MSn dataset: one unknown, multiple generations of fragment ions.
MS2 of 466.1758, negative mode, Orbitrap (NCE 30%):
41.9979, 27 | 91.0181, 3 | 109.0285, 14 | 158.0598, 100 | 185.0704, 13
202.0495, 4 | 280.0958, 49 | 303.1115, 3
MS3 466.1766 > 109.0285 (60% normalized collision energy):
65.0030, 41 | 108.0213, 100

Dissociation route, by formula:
C28H24N3O4- -(C22H19N3O2)-> C6H5O2-
{"adduct": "[M-H]-", "formula": "C28H25N3O4", "smiles": "CN1C(=O)c2ccccc2C(C(=O)NCCc2c[nH]c3ccccc23)C1c1ccc2c(c1)OCO2"}
